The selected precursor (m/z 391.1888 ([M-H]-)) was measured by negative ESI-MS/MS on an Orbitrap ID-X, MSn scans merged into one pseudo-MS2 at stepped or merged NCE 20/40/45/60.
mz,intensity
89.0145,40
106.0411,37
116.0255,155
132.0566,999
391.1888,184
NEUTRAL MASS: 392.1961
PRECURSOR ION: C21H23N6O2-
FRAGMENTS: 132.0566 C7H6N3-; 116.0255 C6H2N3-
FORMULA: C21H24N6O2
RDBE: 13
GROUPS: amide; tertiary amine; benzene ring; piperazine; pyrimidine
SMILES: CCN1CCN(C(=O)c2ccc(NC(=O)c3nc(C)nc4[nH]ccc34)cc2)CC1
